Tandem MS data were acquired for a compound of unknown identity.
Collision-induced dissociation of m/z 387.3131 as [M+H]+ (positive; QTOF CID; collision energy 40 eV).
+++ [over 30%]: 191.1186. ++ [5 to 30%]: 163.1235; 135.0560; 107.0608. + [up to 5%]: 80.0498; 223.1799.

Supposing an [M+H]+ ion, M works out to 387.3131 - 1.0073 = 386.3058 Da.
A 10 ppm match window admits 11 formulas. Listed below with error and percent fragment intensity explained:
C23H38N4O +3.3 ppm, 99%
C16H35FN10 +7.3 ppm, 27%
C15H37F3N8 -9.1 ppm, 1%
m/z 135.0560: C7H7N2O+ (C23H38N4O); unassigned (C16H35FN10).
C23H38N4O is favoured by the fragmentation data (+3.3 ppm; RDBE 7).
Interpreting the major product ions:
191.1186 C11H15N2O+, loss of C12H24N2
163.1235 C10H15N2+, loss of C13H24N2O
135.0560 C7H7N2O+, loss of C16H32N2
107.0608 C6H7N2+, loss of C17H32N2O
Fragment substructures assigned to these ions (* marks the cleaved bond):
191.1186 *C(=O)c1cnn(CC(C)C)c1C1CC1
163.1235 *c1cnn(CC(C)C)c1C1CC1
135.0560 *C(=O)c1cnn(*)c1C1CC1
107.0608 *c1cnn(*)c1C1CC1
Assigned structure CC(C)Cn1ncc(C(=O)N2CCC(CCCN3CCCC3)CC2)c1C1CC1; molecular formula C23H38N4O.
